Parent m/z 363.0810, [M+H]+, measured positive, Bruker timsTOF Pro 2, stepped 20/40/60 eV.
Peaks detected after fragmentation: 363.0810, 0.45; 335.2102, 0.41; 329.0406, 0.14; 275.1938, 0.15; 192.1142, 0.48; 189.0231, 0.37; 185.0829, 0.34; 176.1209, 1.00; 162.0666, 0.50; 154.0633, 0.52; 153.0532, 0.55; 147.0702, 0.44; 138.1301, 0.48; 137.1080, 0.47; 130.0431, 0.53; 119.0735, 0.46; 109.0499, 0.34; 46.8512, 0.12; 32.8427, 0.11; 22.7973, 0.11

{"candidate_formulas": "C17H15FN2O4S (+0.2 ppm), C18H19O4PS (-1.2 ppm), C21H15O4P (+8.1 ppm); 141 CHNOPSFCl formulas within 10 ppm", "formula": "C17H15FN2O4S", "fragments": "329.0406 C16H10FN2O3S+", "smiles": "O=C1NCCc2ccc(S(=O)(=O)N3CCOc4ccc(F)cc43)cc21"}
